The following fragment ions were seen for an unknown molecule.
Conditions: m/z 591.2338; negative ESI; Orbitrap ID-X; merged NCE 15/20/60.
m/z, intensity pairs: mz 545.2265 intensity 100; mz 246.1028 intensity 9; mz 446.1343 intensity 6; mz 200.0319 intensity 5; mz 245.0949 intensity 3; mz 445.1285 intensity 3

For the [M+HCOO]- case the neutral comes to 591.2338 - 44.9982 = 546.2356 Da.
Mass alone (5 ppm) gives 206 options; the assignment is C30H29F3N6O, error +0.2 ppm, RDBE 18.
Sub-formulas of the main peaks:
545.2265 C30H28F3N6O-, loss of formic acid from the adduct (CH2O2)
246.1028 C16H12N3-, loss of C15H18F3N3O3
ID: CCc1ccc(C(=O)Nc2cc(CN3CCN(C)CC3)cc(C(F)(F)F)c2)cc1C#Cc1cnc2ccnn2c1  FORMULA: C30H29F3N6O
